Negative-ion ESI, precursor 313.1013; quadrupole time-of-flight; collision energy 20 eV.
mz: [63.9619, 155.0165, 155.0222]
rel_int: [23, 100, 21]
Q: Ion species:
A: [M-H]-
Q: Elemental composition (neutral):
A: C17H18N2O2S
Q: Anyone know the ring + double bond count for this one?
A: 10
Q: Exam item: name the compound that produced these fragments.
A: N-ethyl-N-(1H-indol-5-yl)-1-phenylmethanesulfonamide
Q: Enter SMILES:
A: c1ccccc1CS(=O)(=O)N(CC)c1ccc2[nH]ccc2c1
